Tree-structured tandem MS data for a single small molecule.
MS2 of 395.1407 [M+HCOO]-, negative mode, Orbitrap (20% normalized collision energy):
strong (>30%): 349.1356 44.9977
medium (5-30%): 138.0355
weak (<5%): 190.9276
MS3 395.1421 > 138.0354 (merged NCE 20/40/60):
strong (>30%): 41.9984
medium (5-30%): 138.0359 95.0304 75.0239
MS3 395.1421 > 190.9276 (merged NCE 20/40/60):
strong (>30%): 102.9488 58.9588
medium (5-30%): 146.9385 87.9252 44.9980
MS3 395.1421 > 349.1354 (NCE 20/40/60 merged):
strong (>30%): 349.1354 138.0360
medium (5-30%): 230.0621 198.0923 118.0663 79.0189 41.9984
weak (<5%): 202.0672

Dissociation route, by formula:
C22H20FN2O4- -(CH2O2)-> C21H18FN2O2-
Formula	C21H19FN2O2
Smiles	O=C(NCC(c1ccco1)N1CCc2ccccc21)c1cccc(F)c1
